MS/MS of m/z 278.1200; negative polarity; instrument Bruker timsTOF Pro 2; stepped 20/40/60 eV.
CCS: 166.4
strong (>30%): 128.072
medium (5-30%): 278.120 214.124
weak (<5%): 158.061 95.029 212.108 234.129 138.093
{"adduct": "[M-H]-", "formula": "C15H18FNO3", "fragments": "214.124 C14H16NO-; 128.072 C6H10NO2-", "rdbe": "7", "smiles": "N1(C(=O)C(C)c2ccccc2F)CCCCC1C(=O)O", "name": "1-[2-(2-fluorophenyl)propanoyl]piperidine-2-carboxylic acid"}
